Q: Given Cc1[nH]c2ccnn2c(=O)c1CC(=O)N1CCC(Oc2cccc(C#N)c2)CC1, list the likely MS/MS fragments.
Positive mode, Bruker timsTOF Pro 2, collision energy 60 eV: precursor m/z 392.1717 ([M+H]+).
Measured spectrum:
77.039 = 115
79.055 = 113
84.081 = 23
106.065 = 122
108.056 = 38
133.052 = 40
134.060 = 311
162.066 = 1000
